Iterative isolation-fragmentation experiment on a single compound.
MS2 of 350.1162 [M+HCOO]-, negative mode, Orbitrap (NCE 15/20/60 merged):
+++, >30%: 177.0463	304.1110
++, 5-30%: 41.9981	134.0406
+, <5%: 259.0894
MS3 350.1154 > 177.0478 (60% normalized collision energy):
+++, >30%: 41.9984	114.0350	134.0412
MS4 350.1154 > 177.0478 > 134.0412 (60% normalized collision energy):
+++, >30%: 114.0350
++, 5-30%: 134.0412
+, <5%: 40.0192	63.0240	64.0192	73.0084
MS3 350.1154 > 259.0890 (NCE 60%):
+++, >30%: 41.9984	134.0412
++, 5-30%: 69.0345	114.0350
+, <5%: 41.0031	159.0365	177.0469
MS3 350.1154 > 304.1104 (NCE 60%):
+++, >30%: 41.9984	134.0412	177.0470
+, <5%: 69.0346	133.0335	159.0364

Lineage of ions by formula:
C16H17FN3O5- -(C7H11NO4)-> C9H6FN2O- -(CHNO)-> C8H5FN-
C16H17FN3O5- -(C2H5NO3)-> C14H12FN2O2-
C16H17FN3O5- -(CH2O2)-> C15H15FN3O3-
1. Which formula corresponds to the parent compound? C15H16FN3O3
2. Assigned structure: NC(=O)C1(O)CCN(C(=O)c2cc3c(F)cccc3[nH]2)CC1
